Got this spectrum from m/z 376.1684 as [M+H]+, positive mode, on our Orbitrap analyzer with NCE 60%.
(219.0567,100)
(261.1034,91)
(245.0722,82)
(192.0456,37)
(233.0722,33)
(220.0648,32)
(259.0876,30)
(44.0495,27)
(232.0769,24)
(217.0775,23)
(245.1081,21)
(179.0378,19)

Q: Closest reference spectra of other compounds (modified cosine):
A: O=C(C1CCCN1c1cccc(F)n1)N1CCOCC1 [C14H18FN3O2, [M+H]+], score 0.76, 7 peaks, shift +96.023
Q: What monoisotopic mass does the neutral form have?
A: 375.1594
Q: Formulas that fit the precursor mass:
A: C17H27F2N3S2 (-0.9 ppm), C13H26N7O2PS (+1.3 ppm), C12H28ClFN5O3P (+2.4 ppm), C12H22FN9O2S (+2.7 ppm), C19H22FN3O4 (+4.5 ppm); 42 CHNOPSFCl formulas within 5 ppm
Q: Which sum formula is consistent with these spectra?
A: C19H22FN3O4
Q: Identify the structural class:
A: Organoheterocyclic compounds > Quinolines and derivatives > Quinoline carboxylic acids
Q: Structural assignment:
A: COc1c(N2CCNC(C)C2)c(F)cc2c(=O)c(C(=O)O)cn(C3CC3)c12
Q: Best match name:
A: Gatifloxacin
